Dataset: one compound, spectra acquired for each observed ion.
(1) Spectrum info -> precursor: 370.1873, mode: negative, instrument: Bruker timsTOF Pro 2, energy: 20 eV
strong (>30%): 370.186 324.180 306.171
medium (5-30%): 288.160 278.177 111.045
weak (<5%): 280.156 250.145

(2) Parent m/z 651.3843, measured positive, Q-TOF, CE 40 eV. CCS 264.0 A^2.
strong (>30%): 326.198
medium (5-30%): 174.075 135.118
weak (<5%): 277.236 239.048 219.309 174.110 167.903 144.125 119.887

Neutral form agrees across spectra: 325.1891 from 370.1873 as [M+HCOO]-, 325.1885 from 651.3843 as [2M+H]+.
FORMULA: C17H27NO5
FRAGMENTS: from the [M+HCOO]- precursor, 324.180 C17H26NO5-; 306.171 C17H24NO4-; 288.160 C17H22NO3-; 278.177 C16H24NO3-; 111.045 C6H7O2-
SMILES: O=C(NC1CCOC2(CCCCC2)C1)C1=CC(O)C(O)C(O)C1
